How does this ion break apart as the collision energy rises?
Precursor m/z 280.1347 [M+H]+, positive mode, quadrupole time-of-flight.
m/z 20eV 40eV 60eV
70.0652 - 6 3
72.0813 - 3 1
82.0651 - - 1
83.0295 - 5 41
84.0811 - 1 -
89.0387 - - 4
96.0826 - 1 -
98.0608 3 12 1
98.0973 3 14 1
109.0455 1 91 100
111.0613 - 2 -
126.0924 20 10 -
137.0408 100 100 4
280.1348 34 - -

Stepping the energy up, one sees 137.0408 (C8H6FO+) lose its lead to 109.0455 (C7H6F+).
Question: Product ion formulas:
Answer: 137.0408 C8H6FO+; 126.0924 C7H12NO+; 109.0455 C7H6F+; 98.0973 C6H12N+; 98.0608 C5H8NO+
Question: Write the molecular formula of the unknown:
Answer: C15H18FNO3
Question: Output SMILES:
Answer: C1C(COC(=O)c2cc(C)cc(F)c2)CC(=O)N1CC
